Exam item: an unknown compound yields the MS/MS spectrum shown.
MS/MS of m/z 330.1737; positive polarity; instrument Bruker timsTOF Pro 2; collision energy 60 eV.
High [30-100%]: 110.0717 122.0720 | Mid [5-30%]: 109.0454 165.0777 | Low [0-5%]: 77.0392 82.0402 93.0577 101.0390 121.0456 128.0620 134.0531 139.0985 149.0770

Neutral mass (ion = [M+H]+): 330.1737 - 1.0073 = 329.1664 Da.
Considering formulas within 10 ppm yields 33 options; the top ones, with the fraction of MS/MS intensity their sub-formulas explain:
C14H21F2N5O2 +0.3 ppm, 100%
C15H25FN3O2P -1.3 ppm, 92%
C17H20FN5O +3.8 ppm, 100%
C14H24FN5OS -6.5 ppm, 100%
C12H23N7O2S +9.2 ppm, 90%
Both C17H20FN5O and C14H21F2N5O2 annotate the same product ions, yet the formula is C17H20FN5O (+3.8 ppm, RDBE 10).
Major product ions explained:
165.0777 C7H9N4O+, loss of C10H12FN
121.0456 C8H6F+, loss of C9H15N5O
110.0717 C5H8N3+, loss of C12H13FN2O
109.0454 C7H6F+, loss of C10H15N5O; fluorobenzyl
82.0402 C3H4N3+, loss of C14H17FN2O
The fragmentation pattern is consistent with O=C(NCc1nnc2n1CCC2)NCC1(c2cccc(F)c2)CC1, formula C17H20FN5O.
